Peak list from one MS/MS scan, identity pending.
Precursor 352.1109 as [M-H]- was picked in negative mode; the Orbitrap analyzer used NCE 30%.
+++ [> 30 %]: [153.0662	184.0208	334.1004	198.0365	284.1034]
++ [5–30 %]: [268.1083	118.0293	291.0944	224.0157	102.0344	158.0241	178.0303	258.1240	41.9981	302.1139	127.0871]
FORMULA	C16H17F2N3O4
SMILES	NC(=O)C1(NC(=O)CN2C(=O)C(F)(F)Oc3ccccc32)CCCC1
